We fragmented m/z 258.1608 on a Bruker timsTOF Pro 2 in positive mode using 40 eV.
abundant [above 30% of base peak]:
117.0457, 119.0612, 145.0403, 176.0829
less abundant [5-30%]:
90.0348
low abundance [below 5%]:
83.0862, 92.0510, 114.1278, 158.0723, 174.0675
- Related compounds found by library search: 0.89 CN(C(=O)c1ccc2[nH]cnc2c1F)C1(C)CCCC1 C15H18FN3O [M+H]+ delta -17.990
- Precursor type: [M+H]+
- Neutral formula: C15H19N3O
- What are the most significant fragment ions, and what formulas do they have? 145.0403 C8H5N2O+, 119.0612 C7H7N2+, 117.0457 C7H5N2+
- Any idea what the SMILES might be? C1CC1(C)C(C)N(C)C(=O)c1ccc2[nH]cnc2c1
